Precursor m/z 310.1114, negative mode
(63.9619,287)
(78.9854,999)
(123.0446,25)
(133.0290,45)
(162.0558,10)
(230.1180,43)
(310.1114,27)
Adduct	[M-H]-
Neutral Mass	311.1191
Formula	C15H21NO4S
Rdbe	6
Smiles	C1CC(S(C)(=O)=O)CCCN1C(=O)Cc1ccc(O)cc1
Instrument	Orbitrap ID-X
Collision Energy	NCE 45%
